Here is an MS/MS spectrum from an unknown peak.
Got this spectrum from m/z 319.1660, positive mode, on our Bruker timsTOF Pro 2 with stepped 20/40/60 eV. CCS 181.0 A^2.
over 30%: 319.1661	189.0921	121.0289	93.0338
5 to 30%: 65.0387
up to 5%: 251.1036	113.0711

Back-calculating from [M+H]+, 319.1660 - 1.0073 yields a neutral mass of 318.1587 Da.
Of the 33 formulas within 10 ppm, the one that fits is C17H22N2O4 (+2.4 ppm, RDBE 8).
MS2 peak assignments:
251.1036 C12H15N2O4+, loss of C5H8
189.0921 C12H13O2+, loss of C5H10N2O2
121.0289 C7H5O2+, loss of C10H18N2O2
93.0338 C6H5O+, loss of C11H18N2O3
65.0387 C5H5+, loss of C12H18N2O4
Bond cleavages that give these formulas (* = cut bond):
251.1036 *Oc1cccc(C(=O)N2CCC(O)(C(N)=O)C2)c1
189.0921 *C(=O)c1cccc(OC2CCCC2)c1
121.0289 *Oc1cccc(C(*)=O)c1
93.0338 *Oc1cccc(*)c1
The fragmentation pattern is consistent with NC(=O)C1(O)CCN(C(=O)c2cccc(OC3CCCC3)c2)C1, formula C17H22N2O4.
Stereo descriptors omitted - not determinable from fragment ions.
